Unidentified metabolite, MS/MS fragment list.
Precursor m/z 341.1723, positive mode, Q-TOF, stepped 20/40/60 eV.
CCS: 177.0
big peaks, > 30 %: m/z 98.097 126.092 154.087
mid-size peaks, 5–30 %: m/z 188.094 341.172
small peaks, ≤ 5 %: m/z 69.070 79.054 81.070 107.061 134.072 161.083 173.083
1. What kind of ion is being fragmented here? [M+H]+
2. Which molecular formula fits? C17H20N6O2
3. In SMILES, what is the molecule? Cc1cc(C)n2ncc(-c3noc(CN4CCCCCC4=O)n3)c2n1
